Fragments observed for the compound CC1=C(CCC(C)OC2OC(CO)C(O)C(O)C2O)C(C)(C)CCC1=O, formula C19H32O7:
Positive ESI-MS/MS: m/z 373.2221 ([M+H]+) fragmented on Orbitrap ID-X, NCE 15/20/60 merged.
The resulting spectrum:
211.1695|1.00 "C13H23O2+"
109.1009|0.12 "C8H13+"
193.1588|0.10 "C13H21O+"
137.0959|0.09 "C9H13O+"
175.1482|0.07 "C13H19+"
95.0852|0.06 "C7H11+"
85.0281|0.05 "C4H5O2+"
123.0801|0.05 "C8H11O+"
119.0853|0.04 "C9H11+"
111.0801|0.04 "C7H11O+"
133.1009|0.04 "C10H13+"
81.0696|0.04 "C6H9+"
